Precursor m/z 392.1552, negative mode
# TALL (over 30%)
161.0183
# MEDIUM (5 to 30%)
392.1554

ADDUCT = [M-H]-
CANDIDATE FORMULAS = C21H23N5OS (+0.4 ppm), C15H30F3NO3S2 (+1.4 ppm), C12H23N7O8 (+4.2 ppm), C20H28ClN3OS (-4.3 ppm), C17H25F2NO7 (+6.5 ppm); 101 CHNOPSFCl formulas within 10 ppm
FORMULA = C21H23N5OS
FRAGMENTS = 161.0183 C8H5N2S-
SMILES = CCN1CCN(c2cccc(NC(=O)c3cnc(-c4ccncc4)s3)c2)CC1
NAME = N-[3-(4-ethylpiperazin-1-yl)phenyl]-2-(pyridin-4-yl)-1,3-thiazole-5-carboxamide
INSTRUMENT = Bruker timsTOF Pro 2
COLLISION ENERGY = stepped 20/40/60 eV
CCS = 208.5
